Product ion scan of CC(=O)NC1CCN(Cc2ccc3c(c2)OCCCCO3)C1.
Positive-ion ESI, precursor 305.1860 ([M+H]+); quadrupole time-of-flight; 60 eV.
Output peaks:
123.0449 999 C7H7O2+
135.0445 549 C8H7O2+
77.0398 516 C6H5+
105.0339 247 C7H5O+
79.0545 56 C6H7+
95.0487 26 C6H7O+
Collision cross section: 176.2
